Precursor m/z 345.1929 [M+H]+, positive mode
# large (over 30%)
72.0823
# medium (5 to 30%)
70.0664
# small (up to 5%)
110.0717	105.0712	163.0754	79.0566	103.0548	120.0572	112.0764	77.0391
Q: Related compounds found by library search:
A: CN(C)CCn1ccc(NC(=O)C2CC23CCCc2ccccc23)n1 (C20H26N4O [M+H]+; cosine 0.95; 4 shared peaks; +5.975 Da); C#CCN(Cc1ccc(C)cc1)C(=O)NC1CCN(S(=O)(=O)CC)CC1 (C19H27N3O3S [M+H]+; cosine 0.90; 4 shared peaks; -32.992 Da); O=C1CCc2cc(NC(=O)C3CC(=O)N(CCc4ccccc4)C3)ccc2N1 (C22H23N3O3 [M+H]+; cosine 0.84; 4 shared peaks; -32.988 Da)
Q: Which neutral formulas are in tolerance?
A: C17H32Cl2F2 (+2.1 ppm), C18H24N4O3 (+2.3 ppm), C10H29ClN8OS (-5.0 ppm), C15H28N4O3S (-7.5 ppm), C12H29ClN4O5 (+8.6 ppm); 41 CHNOPSFCl formulas within 10 ppm
Q: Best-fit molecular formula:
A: C18H24N4O3
Q: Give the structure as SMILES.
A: n1(CCN(C)C)ccc(NC(=O)C2COc3ccc(OC)cc3C2)n1
Q: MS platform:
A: Bruker timsTOF Pro 2
Q: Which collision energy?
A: 60 eV
Q: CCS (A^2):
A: 184.6
